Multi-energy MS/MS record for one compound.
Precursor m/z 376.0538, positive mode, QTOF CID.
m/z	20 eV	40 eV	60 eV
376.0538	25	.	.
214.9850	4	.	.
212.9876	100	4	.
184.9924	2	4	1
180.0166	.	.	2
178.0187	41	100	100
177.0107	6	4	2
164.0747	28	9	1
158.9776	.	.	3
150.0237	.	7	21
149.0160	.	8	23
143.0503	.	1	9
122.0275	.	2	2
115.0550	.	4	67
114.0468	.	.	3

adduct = [M+H]+
fragments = 212.9876 C10H7Cl2O+, 164.0747 C6H14NO2S+, 150.0237 C4H8NO3S+, 149.0160 C9H6Cl+, 115.0550 C9H7+
formula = C16H19Cl2NO3S
smiles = CC1CCN(C(=O)C2CC2c2ccc(Cl)c(Cl)c2)CCS1(=O)=O
